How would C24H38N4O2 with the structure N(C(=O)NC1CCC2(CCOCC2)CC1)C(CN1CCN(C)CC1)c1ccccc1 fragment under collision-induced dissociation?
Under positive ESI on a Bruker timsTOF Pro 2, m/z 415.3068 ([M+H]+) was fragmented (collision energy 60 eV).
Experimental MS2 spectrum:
**major, above 30% of base peak** 105.0704, 120.0811
**moderate, 5-30%** 70.0658, 93.0705, 98.0845, 103.0547, 160.1124, 203.1547
**minor, below 5%** 77.0392, 91.0548, 112.1000, 163.0870
